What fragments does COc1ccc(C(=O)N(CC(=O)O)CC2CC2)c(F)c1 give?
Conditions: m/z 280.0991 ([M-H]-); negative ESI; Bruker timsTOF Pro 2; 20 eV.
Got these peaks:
S [>30%]: 201.079 146.025. M [5-30%]: 216.103 161.049 125.042 234.093. W [<5%]: 260.096.
Ion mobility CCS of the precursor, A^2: 177.4
